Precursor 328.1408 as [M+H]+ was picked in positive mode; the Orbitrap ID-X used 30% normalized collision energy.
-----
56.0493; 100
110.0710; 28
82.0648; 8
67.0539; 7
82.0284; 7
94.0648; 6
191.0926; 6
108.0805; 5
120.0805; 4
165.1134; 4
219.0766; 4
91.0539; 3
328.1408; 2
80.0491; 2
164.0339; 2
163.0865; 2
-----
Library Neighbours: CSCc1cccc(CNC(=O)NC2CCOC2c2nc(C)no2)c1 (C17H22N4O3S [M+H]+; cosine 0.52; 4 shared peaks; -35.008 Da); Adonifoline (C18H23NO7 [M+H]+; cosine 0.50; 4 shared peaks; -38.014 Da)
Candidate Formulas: C16H17N5O3 (+1.2 ppm), C12H22FNO8 (+1.8 ppm), C10H23Cl2N7O (-1.8 ppm), C14H22N3O4P (-3.9 ppm); 19 CHNOPSFCl formulas within 5 ppm
Formula: C16H17N5O3
Fragments: 110.0710 C5H8N3+, 82.0284 C4H4NO+, 56.0493 C3H6N+
Smiles: O=C(Nc1ccc2c(c1)OCO2)N1CC(n2cc(C3CC3)nn2)C1
